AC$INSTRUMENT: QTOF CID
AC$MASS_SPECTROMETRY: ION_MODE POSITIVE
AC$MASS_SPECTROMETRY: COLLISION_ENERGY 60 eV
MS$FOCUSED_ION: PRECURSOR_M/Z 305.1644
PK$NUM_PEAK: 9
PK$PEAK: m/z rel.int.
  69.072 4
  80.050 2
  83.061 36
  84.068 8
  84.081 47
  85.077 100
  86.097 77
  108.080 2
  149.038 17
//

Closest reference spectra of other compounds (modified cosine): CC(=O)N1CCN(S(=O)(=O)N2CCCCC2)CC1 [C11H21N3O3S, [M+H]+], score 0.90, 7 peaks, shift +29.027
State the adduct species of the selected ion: [M+H]+
Exact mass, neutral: 304.1569
Chemical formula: C12H24N4O3S
Precursor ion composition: C12H25N4O3S+
Which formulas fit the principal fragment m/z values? 86.097 C5H12N+, 85.077 C4H9N2+, 84.081 C5H10N+, 84.068 C4H8N2+, 83.061 C4H7N2+
Proposed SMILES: CCNC(=O)N1CCN(S(=O)(=O)N2CCCCC2)CC1
